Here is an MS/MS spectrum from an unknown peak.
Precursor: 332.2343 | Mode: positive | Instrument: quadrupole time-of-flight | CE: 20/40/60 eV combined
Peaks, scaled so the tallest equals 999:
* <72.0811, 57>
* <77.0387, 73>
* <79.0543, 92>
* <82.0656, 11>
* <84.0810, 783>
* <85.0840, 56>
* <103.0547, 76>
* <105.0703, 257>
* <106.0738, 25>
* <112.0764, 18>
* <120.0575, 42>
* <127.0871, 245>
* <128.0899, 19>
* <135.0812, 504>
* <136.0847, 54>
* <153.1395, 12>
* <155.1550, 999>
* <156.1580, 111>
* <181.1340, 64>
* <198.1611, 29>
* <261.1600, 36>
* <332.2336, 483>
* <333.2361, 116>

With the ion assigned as [M+H]+, the free molecule has mass 332.2343 - 1.0073 = 331.2270.
Accurate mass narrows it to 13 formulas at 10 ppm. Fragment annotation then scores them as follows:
C16H30FN3O3 -0.3 ppm, 66%
C19H29N3O2 +3.2 ppm, 90%
C14H30ClN7 +5.7 ppm, 69%
C12H26FN9O +7.8 ppm, 88%
Rather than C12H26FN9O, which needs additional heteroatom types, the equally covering C19H29N3O2 is selected (+3.2 ppm, RDBE 7).
So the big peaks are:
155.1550 C9H19N2+, loss of C10H11NO2
135.0812 C9H11O+, loss of C10H19N3O
127.0871 C6H11N2O+, loss of C13H19NO
105.0703 C8H9+, loss of C11H21N3O2
84.0810 C5H10N+, loss of C14H20N2O2
These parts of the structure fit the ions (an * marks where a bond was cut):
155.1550 *N1CCCC1CN1CCCC1
135.0812 *C(C)c1ccccc1OC
127.0871 *CC1CCCN1C(=O)N*
105.0703 *c1ccccc1C(*)C
Conclusion: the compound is COc1ccccc1C(C)NC(=O)N1CCCC1CN1CCCC1, formula C19H29N3O2.
